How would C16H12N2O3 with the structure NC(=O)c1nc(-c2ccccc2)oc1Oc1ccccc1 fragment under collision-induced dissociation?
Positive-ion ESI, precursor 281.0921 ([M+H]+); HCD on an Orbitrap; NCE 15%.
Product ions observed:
strong (>30%): 205.0610 [C10H9N2O3+] 264.0656 [C16H10NO3+]
medium (5-30%): 187.0504 [C10H7N2O2+]
weak (<5%): 281.0926 [C16H13N2O3+]
